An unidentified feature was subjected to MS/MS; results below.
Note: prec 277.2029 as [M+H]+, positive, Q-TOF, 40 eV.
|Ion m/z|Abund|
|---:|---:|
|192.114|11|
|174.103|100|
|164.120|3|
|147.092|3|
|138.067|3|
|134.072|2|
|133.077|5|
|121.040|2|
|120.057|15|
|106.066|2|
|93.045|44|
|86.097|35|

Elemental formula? C15H24N4O
Substructures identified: amide, tertiary amine, piperidine, pyrimidine
Elucidated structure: Cc1nccc(C(=O)NCC(C)(C)N2CCCCC2)n1
